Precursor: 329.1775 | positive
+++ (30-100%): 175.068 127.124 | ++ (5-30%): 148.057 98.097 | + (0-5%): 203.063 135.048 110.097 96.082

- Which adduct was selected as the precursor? [M+H]+
- Which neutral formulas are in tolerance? C18H21FN4O (+0.9 ppm), C15H30F2OS2 (-1.2 ppm), C20H25ClN2 (-1.2 ppm), C11H29N4O3PS (+1.3 ppm), C11H26FN4O4P (+8.1 ppm); 40 CHNOPSFCl formulas within 10 ppm
- Write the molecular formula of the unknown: C18H21FN4O
- Formula, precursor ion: C18H22FN4O+
- Identified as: 1-{2,7-diazaspiro[3.5]nonan-7-yl}-2-[1-(4-fluorophenyl)-1H-pyrazol-3-yl]ethan-1-one
- Translate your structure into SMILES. O=C(Cc1ccn(-c2ccc(F)cc2)n1)N1CCC2(CC1)CNC2
- Which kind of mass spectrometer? Bruker timsTOF Pro 2
- Energy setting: 40 eV
- CCS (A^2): 183.7
